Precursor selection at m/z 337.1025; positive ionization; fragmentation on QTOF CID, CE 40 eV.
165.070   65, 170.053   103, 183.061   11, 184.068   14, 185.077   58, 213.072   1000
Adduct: [M+H]+
Neutral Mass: 336.0944
Formula: C16H17FN2O3S
Fragments: 213.072 C14H10FO+; 170.053 C12H7F+; 165.070 C13H9+
Smiles: Cc1ccc(-c2ccc(C(=O)NCCS(N)(=O)=O)c(F)c2)cc1
